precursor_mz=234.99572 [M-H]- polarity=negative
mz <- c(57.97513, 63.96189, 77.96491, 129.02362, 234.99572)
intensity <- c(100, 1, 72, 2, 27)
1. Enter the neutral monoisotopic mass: 236.0038
2. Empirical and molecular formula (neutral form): C5H8N4O3S2
3. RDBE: 4
4. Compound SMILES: CC(=O)N=c1sc(S(N)(=O)=O)nn1C
5. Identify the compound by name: methazolamide
6. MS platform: Orbitrap ID-X, MSn scans merged into one pseudo-MS2
7. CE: stepped or merged NCE 20/30/40/60
